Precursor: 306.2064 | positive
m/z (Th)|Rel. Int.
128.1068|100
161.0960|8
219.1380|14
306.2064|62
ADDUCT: [M+H]+
FORMULA: C18H27NO3
SMILES: CC(CN1CCOCC1)OC(=O)c1ccc(C(C)(C)C)cc1
INSTRUMENT: Orbitrap ID-X
COLLISION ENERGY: 20% (normalized)
